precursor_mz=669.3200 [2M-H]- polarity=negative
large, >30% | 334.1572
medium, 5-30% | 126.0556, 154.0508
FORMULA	C17H22FN3O3
SMILES	c1cc(N2CCN(C(=O)CN3CCCC3C(=O)O)CC2)ccc1F
INSTRUMENT	Bruker timsTOF Pro 2
COLLISION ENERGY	40 eV
CCS	249.2
